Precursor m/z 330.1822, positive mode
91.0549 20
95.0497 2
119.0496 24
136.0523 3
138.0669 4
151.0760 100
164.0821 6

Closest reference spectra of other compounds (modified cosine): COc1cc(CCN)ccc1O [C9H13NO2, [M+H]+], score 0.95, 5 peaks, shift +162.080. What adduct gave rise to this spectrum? [M+H]+. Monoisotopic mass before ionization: 329.1739. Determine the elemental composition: C18H23N3O3. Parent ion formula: C18H24N3O3+. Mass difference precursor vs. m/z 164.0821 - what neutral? C10H14O2. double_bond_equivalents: 9. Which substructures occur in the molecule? amide; methoxy; benzene ring; pyridine. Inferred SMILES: COc1cc(C(C)Nc2cc(C(N)=O)ccn2)ccc1OC(C)C. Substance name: 2-({1-[3-methoxy-4-(propan-2-yloxy)phenyl]ethyl}amino)pyridine-4-carboxamide. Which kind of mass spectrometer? Bruker timsTOF Pro 2. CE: 40 eV. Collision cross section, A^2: 188.0.
